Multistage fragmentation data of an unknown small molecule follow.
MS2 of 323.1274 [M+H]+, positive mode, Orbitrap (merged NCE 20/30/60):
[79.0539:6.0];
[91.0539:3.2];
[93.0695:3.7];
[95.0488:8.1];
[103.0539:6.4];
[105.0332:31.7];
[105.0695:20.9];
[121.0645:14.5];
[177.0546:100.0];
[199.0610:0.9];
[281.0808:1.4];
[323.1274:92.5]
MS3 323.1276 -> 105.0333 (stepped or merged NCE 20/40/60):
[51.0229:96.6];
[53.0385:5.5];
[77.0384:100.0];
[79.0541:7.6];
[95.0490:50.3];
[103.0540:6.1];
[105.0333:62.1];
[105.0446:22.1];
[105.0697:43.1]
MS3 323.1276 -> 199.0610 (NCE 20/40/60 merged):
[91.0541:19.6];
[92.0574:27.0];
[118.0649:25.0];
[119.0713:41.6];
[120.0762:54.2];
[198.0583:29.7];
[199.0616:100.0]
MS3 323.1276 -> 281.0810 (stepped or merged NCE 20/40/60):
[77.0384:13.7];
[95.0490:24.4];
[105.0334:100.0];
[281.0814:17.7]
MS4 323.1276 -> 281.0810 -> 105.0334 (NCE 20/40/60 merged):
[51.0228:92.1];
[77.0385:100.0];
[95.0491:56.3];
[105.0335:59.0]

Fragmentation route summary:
C20H19O4+ -(C13H14O3)-> C7H5O+
C20H19O4+ -(C3H6)-> C17H13O4+ -(C10H8O3)-> C7H5O+
- Neutral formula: C20H18O4
- Structure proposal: CCC(Oc1ccc2c(C)cc(=O)oc2c1)C(=O)c1ccccc1
